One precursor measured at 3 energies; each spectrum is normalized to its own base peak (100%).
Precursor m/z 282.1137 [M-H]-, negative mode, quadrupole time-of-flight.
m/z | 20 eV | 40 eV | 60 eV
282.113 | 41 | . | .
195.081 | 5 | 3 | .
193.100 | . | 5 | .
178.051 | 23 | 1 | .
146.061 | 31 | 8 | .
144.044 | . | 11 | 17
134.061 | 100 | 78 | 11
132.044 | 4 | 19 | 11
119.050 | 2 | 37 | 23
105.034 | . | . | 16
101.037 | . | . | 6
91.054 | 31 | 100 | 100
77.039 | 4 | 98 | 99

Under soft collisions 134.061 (C8H8NO-) leads; under hard collisions 91.054 (C7H7-) leads.
- MS2 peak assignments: 178.051 C9H8NO3-; 146.061 C9H8NO-; 144.044 C9H6NO-; 134.061 C8H8NO-; 132.044 C8H6NO-; 119.050 C8H7O-; 105.034 C7H5O-; 91.054 C7H7-
- Identify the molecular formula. C17H17NO3
- Molecular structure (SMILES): C(=O)(c1ccccc1)N(CCc1ccccc1)CC(=O)O
